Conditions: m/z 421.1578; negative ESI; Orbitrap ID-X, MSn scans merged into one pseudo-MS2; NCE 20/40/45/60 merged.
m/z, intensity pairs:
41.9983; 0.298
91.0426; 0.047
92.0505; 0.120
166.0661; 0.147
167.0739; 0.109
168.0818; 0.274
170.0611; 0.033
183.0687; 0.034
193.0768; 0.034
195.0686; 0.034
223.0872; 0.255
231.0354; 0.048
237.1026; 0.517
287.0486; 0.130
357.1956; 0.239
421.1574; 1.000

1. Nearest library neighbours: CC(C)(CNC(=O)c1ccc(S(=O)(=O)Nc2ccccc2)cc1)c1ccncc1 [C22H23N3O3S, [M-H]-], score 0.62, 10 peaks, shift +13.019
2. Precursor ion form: [M-H]-
3. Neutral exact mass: 422.1664
4. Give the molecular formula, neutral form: C24H26N2O3S
5. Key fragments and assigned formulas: 287.0486 C14H11N2O3S-, 231.0354 C12H9NO2S-, 168.0818 C12H10N-, 92.0505 C6H6N-, 91.0426 C6H5N-, 41.9983 CNO-
6. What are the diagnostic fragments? 41.9983 = cyanate
7. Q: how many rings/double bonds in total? 13
8. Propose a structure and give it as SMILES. CCCCN(Cc1ccccc1)C(=O)c1ccc(S(=O)(=O)Nc2ccccc2)cc1
